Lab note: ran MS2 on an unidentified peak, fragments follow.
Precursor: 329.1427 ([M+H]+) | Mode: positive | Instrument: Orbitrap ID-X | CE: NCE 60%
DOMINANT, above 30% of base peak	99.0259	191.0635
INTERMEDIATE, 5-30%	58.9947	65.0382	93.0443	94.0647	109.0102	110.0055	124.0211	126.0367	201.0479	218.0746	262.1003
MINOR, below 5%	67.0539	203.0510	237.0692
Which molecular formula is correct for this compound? C17H20N4OS
Functional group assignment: amide, thiazole
Give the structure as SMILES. CC(C)c1sc(-n2cccc2)nc1C(=O)NCCn1cccc1
